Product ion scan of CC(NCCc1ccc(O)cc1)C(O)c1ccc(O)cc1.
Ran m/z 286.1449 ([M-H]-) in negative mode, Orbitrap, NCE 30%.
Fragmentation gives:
| m/z | rel. int. |
|---|---|
| 106.042 | 253 |
| 133.065 | 47 |
| 146.060 | 60 |
| 147.068 | 83 |
| 148.076 | 101 |
| 160.076 | 71 |
| 268.133 | 999 |
| 286.144 | 48 |
